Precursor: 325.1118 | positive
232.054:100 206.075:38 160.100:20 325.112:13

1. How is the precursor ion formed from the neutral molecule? [M+H]+
2. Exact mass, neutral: 324.1045
3. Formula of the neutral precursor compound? C17H16N4OS
4. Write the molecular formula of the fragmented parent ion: C17H17N4OS+
5. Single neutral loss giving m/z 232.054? C6H7N
6. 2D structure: O=C(NCCc1csc(-c2ccccn2)n1)Nc1ccccc1
7. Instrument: Orbitrap ID-X
8. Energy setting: NCE 15
